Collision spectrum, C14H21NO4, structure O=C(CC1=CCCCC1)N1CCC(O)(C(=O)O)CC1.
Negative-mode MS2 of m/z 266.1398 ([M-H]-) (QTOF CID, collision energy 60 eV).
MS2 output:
69.035:999 93.035:567 98.061:119 121.066:336 144.067:118
